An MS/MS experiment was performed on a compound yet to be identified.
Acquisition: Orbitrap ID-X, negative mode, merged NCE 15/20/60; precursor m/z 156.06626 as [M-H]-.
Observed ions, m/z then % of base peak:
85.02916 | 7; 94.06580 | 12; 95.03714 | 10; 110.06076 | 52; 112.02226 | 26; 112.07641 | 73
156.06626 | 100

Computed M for [M-H]-: 156.06626 + 1.0073 = 157.0735
At 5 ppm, C7H11NO3 stands as the lone formula (error -2.3 ppm, RDBE 3).
Key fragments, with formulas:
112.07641 C6H10NO-, loss of carbon dioxide (CO2)
110.06076 C6H8NO-, loss of formic acid (or H2O + CO) (CH2O2)
95.03714 C5H5NO-, loss of C2H5O2
94.06580 C6H8N-, loss of CH2O3
85.02916 C4H5O2-, loss of C3H5NO
Answer: 1-(dimethylcarbamoyl)cyclopropane-1-carboxylic acid; C7H11NO3; CN(C)C(=O)C1(C(=O)O)CC1
